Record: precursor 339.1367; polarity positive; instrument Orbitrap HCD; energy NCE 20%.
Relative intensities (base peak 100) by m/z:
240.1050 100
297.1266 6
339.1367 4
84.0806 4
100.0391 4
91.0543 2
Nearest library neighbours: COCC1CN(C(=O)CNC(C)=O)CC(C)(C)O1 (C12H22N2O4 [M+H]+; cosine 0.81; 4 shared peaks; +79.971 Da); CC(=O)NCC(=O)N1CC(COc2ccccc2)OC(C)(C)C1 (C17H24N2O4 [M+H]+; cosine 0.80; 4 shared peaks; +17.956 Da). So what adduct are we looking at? [M+H]+. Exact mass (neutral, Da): 338.1300. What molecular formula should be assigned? C16H22N2O4S. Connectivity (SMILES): CC(=O)NCC(=O)N1CCC(S(=O)(=O)Cc2ccccc2)CC1.
